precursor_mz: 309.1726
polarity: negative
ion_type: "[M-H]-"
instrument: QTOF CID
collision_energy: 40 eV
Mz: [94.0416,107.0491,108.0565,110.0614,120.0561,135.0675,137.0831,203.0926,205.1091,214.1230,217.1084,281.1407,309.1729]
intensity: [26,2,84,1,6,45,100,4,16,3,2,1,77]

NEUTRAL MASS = 310.1794
PRECURSOR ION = C18H21N4O-
FRAGMENTS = 137.0831 C6H9N4-; 135.0675 C6H7N4-; 108.0565 C5H6N3-
FORMULA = C18H22N4O
RDBE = 10
GROUPS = amide, benzene ring, pyrrolidine
SMILES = O=C(N1CCC(c2nnc[nH]2)C1)C1(CCc2ccccc2)CC1
